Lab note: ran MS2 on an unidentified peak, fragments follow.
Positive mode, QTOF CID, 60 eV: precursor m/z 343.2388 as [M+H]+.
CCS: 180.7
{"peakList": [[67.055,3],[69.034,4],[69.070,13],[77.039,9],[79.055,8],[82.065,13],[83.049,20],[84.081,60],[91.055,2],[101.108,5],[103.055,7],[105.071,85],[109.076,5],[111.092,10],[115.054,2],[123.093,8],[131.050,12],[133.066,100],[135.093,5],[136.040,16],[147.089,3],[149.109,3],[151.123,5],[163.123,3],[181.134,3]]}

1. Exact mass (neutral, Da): 342.2307
2. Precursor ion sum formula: C21H31N2O2+
3. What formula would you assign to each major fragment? 133.066 C9H9O+, 131.050 C9H7O+, 111.092 C6H11N2+, 105.071 C8H9+, 84.081 C5H10N+, 83.049 C5H7O+, 82.065 C5H8N+, 69.070 C5H9+
4. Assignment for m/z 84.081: C5H10N+
5. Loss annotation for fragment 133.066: C12H22N2O
6. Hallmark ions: 84.081 = tetrahydropyridinium (piperidine type), 77.039 = phenyl, 69.070 = prenyl cation
7. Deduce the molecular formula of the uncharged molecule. C21H30N2O2
8. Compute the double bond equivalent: 8
9. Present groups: amide; tertiary amine; benzene ring; piperidine; prenyl
10. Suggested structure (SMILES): c12ccccc1C(CC(=O)NC1CCN(CC=C(C)C)CC1)CCO2
